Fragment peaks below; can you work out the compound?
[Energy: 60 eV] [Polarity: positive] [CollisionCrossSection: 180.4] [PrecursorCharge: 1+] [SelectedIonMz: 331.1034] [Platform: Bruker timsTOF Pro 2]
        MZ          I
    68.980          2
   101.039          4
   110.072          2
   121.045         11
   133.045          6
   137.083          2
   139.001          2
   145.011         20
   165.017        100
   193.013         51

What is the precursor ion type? [M+H]+
Parent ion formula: C16H16FN4OS+
Elemental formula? C16H15FN4OS
Structural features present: amide, benzene ring, thiophene, aryl fluoride
Suggested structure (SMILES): Cc1c(C(=O)N2CCn3c(C)nnc3C2)sc2ccc(F)cc12
